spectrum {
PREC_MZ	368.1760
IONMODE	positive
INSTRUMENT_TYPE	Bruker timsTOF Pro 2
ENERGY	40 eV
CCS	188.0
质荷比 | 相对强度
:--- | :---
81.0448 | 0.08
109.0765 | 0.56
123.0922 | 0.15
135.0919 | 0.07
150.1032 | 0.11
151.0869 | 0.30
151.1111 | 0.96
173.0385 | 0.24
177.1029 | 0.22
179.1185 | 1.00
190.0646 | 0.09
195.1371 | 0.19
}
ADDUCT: [M+H]+
FORMULA: C16H25N5O3S
SMILES: CCn1cc(C2OCCCC2NS(=O)(=O)c2cn(C(C)C)cn2)cn1
